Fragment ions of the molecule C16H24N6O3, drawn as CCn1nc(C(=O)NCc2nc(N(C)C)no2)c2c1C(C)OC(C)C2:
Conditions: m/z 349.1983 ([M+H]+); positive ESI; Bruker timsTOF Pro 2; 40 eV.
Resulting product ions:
strong (>30%): 163.0873 [C9H11N2O+] 207.1135 [C11H15N2O2+]
medium (5-30%): 135.0561 [C7H7N2O+]
weak (<5%): 126.0671 [C5H8N3O+] 179.0827 [C9H11N2O2+]
CCS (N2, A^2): 188.3
